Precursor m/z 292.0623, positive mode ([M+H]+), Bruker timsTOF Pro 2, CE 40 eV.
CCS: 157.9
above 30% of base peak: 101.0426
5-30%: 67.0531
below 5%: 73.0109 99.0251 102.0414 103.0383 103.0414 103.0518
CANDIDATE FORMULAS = C7H16ClFN3O4P (-0.3 ppm), C12H12F3NO2S (+3.2 ppm), C6H15ClFN5O3S (-6.2 ppm), C7H15F2N3O3S2 (+9.4 ppm); 48 CHNOPSFCl formulas within 10 ppm
FORMULA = C12H12F3NO2S
FRAGMENTS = 101.0426 C5H9S+; 67.0531 C5H7+
RDBE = 6
SMILES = c1(F)c(C(=O)NC2CCCSC2)cc(F)c(F)c1O
